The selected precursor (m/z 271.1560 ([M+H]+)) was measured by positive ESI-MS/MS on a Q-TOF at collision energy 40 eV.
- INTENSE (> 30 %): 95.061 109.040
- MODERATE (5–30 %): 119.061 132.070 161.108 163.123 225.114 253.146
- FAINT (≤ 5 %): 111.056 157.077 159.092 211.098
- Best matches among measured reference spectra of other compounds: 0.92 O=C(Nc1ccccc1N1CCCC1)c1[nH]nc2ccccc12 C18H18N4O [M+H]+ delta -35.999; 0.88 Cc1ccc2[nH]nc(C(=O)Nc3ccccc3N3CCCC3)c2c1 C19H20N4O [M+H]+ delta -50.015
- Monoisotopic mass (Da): 270.1481
- What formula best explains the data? C15H18N4O
- Deduced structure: Cc1cc(C(=O)Nc2ccccc2N2CCCC2)[nH]n1
